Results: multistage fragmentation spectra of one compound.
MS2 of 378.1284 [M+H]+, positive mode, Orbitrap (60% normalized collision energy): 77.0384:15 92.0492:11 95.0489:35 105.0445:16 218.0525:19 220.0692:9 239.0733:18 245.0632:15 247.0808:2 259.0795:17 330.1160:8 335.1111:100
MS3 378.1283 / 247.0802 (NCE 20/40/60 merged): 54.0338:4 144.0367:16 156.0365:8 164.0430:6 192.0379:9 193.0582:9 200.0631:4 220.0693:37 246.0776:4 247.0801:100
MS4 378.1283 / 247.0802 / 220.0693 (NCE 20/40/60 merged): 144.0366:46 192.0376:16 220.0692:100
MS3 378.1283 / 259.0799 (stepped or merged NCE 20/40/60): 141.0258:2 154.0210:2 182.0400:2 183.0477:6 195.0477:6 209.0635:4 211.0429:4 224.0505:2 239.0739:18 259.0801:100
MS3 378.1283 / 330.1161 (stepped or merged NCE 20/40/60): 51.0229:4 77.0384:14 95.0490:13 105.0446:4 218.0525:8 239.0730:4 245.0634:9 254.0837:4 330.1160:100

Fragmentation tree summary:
C16H15F3N7O+, minus FHN2 gives C16H14F2N5O+
What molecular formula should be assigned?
C16H14F3N7O
2D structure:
c1ccccc1-n1nnnc1-c1cnc(N2CCOCC2)nc1C(F)(F)F
So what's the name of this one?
4-[5-(1-phenyl-1H-tetraazol-5-yl)-4-(trifluoromethyl)-2-pyrimidinyl]morpholine
